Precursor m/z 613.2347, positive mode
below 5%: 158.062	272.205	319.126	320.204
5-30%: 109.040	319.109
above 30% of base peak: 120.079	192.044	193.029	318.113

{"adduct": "[2M+Na]+", "neutral_mass": "295.1220", "formula": "C15H18FNO4", "fragments": "120.079 C6H11NNa+", "name": "1-(2-fluoro-3-methoxybenzamido)cyclohexane-1-carboxylic acid", "smiles": "C1CCCCC1(NC(=O)c1cccc(OC)c1F)C(=O)O", "instrument": "Bruker timsTOF Pro 2", "collision_energy": "60 eV", "ccs": "246.9"}
